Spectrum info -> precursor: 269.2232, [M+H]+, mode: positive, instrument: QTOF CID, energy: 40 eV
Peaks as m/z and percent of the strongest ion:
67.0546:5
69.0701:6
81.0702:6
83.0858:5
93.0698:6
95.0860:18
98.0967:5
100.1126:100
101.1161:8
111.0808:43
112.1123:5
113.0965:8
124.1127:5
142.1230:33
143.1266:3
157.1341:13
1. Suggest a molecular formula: C15H28N2O2
2. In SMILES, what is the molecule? CC1CCN(C(=O)CNC(C)C2CCOCC2)CC1
